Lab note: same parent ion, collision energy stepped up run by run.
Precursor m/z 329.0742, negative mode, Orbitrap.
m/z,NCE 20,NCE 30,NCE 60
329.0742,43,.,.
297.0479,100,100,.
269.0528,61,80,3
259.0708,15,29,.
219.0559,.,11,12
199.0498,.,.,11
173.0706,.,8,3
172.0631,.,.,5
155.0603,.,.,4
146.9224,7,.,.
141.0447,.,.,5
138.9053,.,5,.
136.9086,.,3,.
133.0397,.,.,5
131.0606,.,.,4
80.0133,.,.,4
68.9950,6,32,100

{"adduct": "[M-H]-", "formula": "C14H13F3N2O4", "class": "Organoheterocyclic compounds > Azoles > Pyrazoles", "smiles": "COC(=O)C(O)(c1c(C)[nH]n(-c2ccccc2)c1=O)C(F)(F)F", "name": "methyl 3,3,3-trifluoro-2-hydroxy-2-(5-methyl-3-oxo-2-phenyl-2,3-dihydro-1H-pyrazol-4-yl)propanoate"}
